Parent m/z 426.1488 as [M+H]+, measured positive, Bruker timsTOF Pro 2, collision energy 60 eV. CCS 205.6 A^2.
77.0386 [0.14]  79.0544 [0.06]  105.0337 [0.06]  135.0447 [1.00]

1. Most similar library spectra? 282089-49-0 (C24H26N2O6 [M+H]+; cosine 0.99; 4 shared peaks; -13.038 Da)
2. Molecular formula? C22H23N3O4S
3. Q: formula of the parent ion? C22H24N3O4S+
4. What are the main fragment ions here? 135.0447 C8H7O2+, 105.0337 C7H5O+, 79.0544 C6H7+, 77.0386 C6H5+
5. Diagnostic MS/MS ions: 135.0447 = methylenedioxybenzyl or methoxybenzoyl, 77.0386 = phenyl
6. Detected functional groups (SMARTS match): amide; benzene ring; thiophene; pyrimidine
7. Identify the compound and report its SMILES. O=C(Cn1cnc2sccc2c1=O)N(Cc1ccc2c(c1)OCO2)C1CCCCC1
